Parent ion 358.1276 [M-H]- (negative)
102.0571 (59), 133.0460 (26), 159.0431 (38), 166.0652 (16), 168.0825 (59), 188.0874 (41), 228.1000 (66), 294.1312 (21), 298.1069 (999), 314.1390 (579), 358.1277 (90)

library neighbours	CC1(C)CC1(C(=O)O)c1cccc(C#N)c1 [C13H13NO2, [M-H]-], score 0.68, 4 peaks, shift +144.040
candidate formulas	C17H20F3NO4 (+1.2 ppm), C14H30ClNO3S2 (-1.9 ppm), C15H25N3O3S2 (+3.2 ppm), C15H28ClF2NS2 (+8.1 ppm); 72 CHNOPSFCl formulas within 10 ppm
formula	C17H20F3NO4
fragments	314.1390 C16H19F3NO2-, 298.1069 C15H15F3NO2-, 228.1000 C12H13F3N-
smiles	COC(C)(C(=O)O)C(=O)NC1CCCC1c1ccccc1C(F)(F)F
instrument	Bruker timsTOF Pro 2
collision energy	stepped 20/40/60 eV
ccs	177.0
